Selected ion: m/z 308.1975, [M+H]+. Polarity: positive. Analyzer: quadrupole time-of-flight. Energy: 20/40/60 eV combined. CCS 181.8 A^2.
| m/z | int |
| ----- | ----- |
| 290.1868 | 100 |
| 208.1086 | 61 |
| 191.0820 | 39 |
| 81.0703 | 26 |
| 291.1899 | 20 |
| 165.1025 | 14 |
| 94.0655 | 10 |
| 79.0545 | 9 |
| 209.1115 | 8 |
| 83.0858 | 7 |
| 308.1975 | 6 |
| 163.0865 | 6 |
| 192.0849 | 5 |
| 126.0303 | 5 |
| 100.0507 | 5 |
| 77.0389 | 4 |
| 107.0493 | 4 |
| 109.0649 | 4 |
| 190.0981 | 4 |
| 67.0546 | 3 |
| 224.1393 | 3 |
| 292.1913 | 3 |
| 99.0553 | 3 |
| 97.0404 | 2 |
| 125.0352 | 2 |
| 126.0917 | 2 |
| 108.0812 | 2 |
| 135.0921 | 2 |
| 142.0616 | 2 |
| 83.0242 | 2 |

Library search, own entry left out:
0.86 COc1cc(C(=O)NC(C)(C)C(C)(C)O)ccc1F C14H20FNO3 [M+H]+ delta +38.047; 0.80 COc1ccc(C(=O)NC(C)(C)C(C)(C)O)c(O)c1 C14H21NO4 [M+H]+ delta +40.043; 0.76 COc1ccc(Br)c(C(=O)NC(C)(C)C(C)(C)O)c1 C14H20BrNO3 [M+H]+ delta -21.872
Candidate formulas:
C9H25N9OS (-0.2 ppm), C16H25N3O3 (+2.1 ppm), C14H30NO4P (-3.3 ppm), C10H26N7O2P (+5.4 ppm), C16H28ClF2N (+7.8 ppm); 14 CHNOPSFCl formulas within 10 ppm
So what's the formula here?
C16H25N3O3
Functional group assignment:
amide; alcohol
Putative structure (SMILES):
O=C(Cc1noc(CC2(O)CCCC2)n1)NC1CCCCC1
Identify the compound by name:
N-cyclohexyl-2-{5-[(1-hydroxycyclopentyl)methyl]-1,2,4-oxadiazol-3-yl}acetamide
